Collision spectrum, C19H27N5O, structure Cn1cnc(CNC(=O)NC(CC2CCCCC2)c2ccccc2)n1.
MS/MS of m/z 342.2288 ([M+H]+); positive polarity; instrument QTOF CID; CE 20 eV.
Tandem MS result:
* ion at 83.086, 21 (C6H11+)
* ion at 91.055, 65 (C7H7+)
* ion at 96.056, 132 (C4H6N3+)
* ion at 105.070, 63 (C8H9+)
* ion at 113.083, 1000 (C4H9N4+)
* ion at 156.089, 137 (C5H10N5O+)
* ion at 187.149, 58 (C14H19+)
